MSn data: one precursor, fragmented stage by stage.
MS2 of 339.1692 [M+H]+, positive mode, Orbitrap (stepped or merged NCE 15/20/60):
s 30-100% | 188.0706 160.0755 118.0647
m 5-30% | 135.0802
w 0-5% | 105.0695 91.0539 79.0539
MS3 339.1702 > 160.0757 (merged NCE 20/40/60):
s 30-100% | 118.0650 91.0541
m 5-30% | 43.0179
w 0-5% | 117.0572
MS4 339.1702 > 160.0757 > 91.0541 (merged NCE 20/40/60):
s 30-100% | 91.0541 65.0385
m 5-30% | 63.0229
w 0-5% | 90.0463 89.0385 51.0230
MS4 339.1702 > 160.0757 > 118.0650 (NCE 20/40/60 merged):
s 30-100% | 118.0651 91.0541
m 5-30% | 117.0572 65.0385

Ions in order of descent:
C20H23N2O3+ -(C10H13NO2)-> C10H10NO+ -(C3H3NO)-> C7H7+
C20H23N2O3+ -(C10H13NO2)-> C10H10NO+ -(C2H2O)-> C8H8N+
- Which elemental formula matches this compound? C20H22N2O3
- Deduced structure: COc1cc(C)cc(CNC(=O)C2Cc3ccccc3N2C(C)=O)c1
- Exam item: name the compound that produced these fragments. (2S)-1-acetyl-N-[(3-methoxy-5-methylphenyl)methyl]-2,3-dihydro-1H-indole-2-carboxamide
